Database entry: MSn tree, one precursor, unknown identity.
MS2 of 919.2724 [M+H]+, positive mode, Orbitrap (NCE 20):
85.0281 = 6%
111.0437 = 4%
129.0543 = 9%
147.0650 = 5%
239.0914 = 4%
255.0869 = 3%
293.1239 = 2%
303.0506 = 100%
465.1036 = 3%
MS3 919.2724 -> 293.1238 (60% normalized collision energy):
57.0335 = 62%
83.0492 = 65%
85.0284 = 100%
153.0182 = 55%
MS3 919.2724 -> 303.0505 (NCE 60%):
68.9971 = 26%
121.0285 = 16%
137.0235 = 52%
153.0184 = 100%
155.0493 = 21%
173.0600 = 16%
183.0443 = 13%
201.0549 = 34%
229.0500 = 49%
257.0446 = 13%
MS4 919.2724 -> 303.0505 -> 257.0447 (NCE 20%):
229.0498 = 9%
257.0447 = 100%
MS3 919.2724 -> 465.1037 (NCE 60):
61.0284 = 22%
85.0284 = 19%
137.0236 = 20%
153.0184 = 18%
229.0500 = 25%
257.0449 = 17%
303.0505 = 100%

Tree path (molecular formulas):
C39H51O25+ -(C27H30O17)-> C12H21O8+
C39H51O25+ -(C24H40O18)-> C15H11O7+ -(CH2O2)-> C14H9O5+
1. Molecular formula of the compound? C39H50O25
2. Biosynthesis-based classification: Shikimates and Phenylpropanoids > Flavonoids
3. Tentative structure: CC1OC(OCC2OC(Oc3c(-c4ccc(O)c(O)c4)oc4cc(O)cc(O)c4c3=O)C(OC3OC(C)C(O)C(OC4OC(CO)C(O)C(O)C4O)C3O)C(O)C2O)C(O)C(O)C1O
4. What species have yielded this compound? Monteverdia aquifolia
